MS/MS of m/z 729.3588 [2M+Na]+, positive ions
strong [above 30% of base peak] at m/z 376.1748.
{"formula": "C19H23N5O2", "precursor_ion": "C38H46N10NaO4+", "instrument": "Bruker timsTOF Pro 2", "collision_energy": "40 eV", "ccs": "256.0"}
